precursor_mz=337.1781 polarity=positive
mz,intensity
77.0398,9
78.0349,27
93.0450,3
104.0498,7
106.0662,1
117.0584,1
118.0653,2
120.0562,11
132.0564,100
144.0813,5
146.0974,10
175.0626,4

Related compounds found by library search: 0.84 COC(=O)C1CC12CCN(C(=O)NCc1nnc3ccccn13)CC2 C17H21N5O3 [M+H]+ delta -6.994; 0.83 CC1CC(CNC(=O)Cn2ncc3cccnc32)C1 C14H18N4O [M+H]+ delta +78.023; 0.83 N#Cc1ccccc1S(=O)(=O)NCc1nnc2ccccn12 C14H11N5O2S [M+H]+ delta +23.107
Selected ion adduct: [M+H]+
neutral_monoisotopic_mass: 336.1699
Predicted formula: C18H20N6O
Major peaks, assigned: 146.0974 C10H12N+, 132.0564 C7H6N3+, 120.0562 C6H6N3+, 78.0349 C5H4N+, 77.0398 C6H5+
Which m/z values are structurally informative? 77.0398 = phenyl
Report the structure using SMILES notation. O=C(NCc1nnc2ccccn12)NC1CCN(c2ccccc2)C1
Instrument: Bruker timsTOF Pro 2
Which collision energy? 60 eV
